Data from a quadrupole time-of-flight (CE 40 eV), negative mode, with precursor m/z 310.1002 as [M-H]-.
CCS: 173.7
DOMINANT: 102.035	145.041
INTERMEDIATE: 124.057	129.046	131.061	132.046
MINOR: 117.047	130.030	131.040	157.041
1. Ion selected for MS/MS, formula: C17H13FN3O2-
2. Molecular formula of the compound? C17H14FN3O2
3. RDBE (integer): 12
4. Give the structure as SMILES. Cc1cccc(NC(=O)Cn2ncc(=O)c3ccccc32)c1F
